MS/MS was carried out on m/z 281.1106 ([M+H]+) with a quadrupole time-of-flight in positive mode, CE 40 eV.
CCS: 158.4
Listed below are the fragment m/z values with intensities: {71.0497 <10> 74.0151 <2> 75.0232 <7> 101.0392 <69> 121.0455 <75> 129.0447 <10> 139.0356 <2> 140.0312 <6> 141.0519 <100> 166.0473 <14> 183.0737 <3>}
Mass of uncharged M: 280.1023. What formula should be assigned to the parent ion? C14H15F2N2O2+. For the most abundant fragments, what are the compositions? 141.0519 C8H7F2+; 129.0447 C8H5N2+; 75.0232 C6H3+; 71.0497 C4H7O+. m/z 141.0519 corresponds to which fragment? C8H7F2+. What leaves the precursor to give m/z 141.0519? C6H8N2O2. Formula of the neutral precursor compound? C14H14F2N2O2. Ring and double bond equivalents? 8. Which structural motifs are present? benzene ring, aryl fluoride. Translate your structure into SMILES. CC(c1noc(C2CCCO2)n1)c1c(F)cccc1F.
